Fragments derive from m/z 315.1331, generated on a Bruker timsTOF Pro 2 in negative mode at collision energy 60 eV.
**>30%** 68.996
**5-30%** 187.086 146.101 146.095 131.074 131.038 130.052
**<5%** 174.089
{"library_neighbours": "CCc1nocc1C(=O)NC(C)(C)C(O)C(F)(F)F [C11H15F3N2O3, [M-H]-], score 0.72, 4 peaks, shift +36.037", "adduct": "[M-H]-", "neutral_mass": "316.1399", "candidate_formulas": "C10H17FN8O3 (-1.2 ppm), C15H19F3N2O2 (+1.6 ppm), C13H24N4OS2 (+3.9 ppm); 42 CHNOPSFCl formulas within 10 ppm", "formula": "C15H19F3N2O2", "fragments": "131.074 C9H9N-; 131.038 C5H6FNO2-; 68.996 CF3-", "smiles": "CN(CC(O)C(F)(F)F)C(=O)c1cc(C2CC2)[nH]c1C1CC1", "name": "2,5-dicyclopropyl-N-methyl-N-(3,3,3-trifluoro-2-hydroxypropyl)-1H-pyrrole-3-carboxamide"}
